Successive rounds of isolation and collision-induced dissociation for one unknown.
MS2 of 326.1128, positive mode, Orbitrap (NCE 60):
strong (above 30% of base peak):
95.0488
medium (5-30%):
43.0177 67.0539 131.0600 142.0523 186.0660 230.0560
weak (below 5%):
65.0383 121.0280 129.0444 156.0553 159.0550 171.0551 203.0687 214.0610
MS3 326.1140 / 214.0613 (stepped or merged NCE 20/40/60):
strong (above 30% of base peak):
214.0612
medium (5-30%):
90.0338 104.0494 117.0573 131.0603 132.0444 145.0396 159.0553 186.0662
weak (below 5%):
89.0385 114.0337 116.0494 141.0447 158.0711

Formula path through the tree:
C17H16N3O4+, minus C6H8O2 gives C11H8N3O2+
ADDUCT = [M+H]+
FORMULA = C17H15N3O4
SMILES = Cc1ccc(CC(=O)Nc2cccc(-n3ccc(C(=O)O)n3)c2)o1
